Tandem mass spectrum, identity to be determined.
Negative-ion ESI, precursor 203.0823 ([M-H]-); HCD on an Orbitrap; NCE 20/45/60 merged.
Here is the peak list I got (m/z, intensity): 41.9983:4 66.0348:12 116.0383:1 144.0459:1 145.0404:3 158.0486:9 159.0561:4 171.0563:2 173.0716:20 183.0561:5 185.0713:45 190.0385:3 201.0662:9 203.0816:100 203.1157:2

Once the [M-H]- adduct is accounted for, M = 203.0823 + 1.0073 = 204.0896 Da.
3 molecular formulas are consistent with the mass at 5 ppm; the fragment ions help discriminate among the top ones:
C11H12N2O2 -1.5 ppm, 91%
C6H13ClN6 +2.7 ppm, 32%
C6H12F4N2O +4.9 ppm, 0%
The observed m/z 185.0713 matches C11H9N2O-, which is contained in C11H12N2O2 and absent from C6H13ClN6.
Formula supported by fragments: C11H12N2O2, -1.5 ppm, RDBE 7.
Observed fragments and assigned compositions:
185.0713 C11H9N2O-, loss of water (H2O)
173.0716 C10H9N2O-, loss of formaldehyde (CH2O)
159.0561 C9H7N2O-, loss of C2H4O
158.0486 C9H6N2O-, loss of C2H5O
Substructure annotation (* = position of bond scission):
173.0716 *CCc1nc(O)c2ccccc2n1
159.0561 *Cc1nc(O)c2ccccc2n1
158.0486 *Cc1nc(O)c2ccccc2n1
Which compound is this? Pegamine, C11H12N2O2, SMILES OCCCc1nc(O)c2ccccc2n1.
Can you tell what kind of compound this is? Organoheterocyclic compounds > Diazanaphthalenes
